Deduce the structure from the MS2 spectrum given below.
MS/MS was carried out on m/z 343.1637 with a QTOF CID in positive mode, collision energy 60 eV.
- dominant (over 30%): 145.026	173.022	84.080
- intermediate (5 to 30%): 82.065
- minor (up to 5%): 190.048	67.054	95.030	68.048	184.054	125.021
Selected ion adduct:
[M+H]+
Q: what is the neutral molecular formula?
C17H21F3N2O2
Common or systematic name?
N-[1-(2-methylpropanoyl)piperidin-4-yl]-4-(trifluoromethyl)benzamide
Annotation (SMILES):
CC(C)C(=O)N1CCC(NC(=O)c2ccc(C(F)(F)F)cc2)CC1
